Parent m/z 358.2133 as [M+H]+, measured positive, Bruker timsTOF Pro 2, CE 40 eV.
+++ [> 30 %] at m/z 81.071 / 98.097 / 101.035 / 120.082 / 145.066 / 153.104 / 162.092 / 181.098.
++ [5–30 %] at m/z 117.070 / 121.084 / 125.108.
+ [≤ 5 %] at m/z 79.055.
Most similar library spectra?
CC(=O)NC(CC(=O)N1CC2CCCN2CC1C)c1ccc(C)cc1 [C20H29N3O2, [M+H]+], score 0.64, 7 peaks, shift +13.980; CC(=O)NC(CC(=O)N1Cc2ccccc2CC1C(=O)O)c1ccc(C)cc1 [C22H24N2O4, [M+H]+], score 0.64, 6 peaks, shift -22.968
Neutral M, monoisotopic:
357.2052
Assigned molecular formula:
C20H27N3O3
Give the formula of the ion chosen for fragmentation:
C20H28N3O3+
Can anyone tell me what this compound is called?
N-[1-(4-methylphenyl)-3-oxo-3-(3-oxo-decahydroquinoxalin-1-yl)propyl]acetamide
Inferred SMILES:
CC(=O)NC(CC(=O)N1CC(=O)NC2CCCCC21)c1ccc(C)cc1
